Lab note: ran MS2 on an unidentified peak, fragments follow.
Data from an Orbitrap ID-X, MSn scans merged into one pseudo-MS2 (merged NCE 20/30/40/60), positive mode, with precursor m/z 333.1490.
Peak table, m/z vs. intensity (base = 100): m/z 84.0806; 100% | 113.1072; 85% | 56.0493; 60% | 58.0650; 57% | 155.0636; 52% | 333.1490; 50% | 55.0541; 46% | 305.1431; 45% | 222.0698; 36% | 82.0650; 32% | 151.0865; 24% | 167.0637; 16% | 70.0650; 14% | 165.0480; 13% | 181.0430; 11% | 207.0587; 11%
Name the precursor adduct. [M+H]+
What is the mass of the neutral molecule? 332.1419
The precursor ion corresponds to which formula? C15H21N6OS+
Identify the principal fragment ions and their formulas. 165.0480 C8H9N2S+; 155.0636 C7H11N2S+; 84.0806 C5H10N+; 82.0650 C5H8N+; 70.0650 C4H8N+; 58.0650 C3H8N+; 56.0493 C3H6N+; 55.0541 C4H7+
Give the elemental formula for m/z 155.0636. C7H11N2S+
Interpret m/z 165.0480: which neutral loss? C7H12N4O
Telltale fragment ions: 84.0806 = tetrahydropyridinium (piperidine type)
Molecular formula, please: C15H20N6OS
Unsaturation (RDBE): 9
Which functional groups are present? amide, secondary amine, piperidine, thiazole
Give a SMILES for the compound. O=C(Nc1nc2c(s1)CCCC2)c1cn(C2CCNCC2)nn1
